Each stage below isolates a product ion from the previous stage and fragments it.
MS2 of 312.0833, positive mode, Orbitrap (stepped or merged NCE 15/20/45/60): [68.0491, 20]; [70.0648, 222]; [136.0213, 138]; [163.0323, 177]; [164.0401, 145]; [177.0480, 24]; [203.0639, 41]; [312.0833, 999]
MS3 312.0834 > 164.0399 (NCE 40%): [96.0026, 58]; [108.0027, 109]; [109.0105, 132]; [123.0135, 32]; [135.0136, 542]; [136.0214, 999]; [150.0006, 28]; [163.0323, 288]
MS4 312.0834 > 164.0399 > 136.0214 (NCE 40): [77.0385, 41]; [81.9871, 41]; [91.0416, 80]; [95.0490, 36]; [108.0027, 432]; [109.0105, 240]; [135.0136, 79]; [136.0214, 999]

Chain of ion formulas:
C13H18N3O2S2+ -(C5H10NO2S)-> C8H8N2S+ -(CH2N)-> C7H6NS+
Precursor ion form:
[M+H]+
State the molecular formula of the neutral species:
C13H17N3O2S2
Write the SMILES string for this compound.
CN(C1CCN(c2nc3ccccc3s2)C1)S(C)(=O)=O
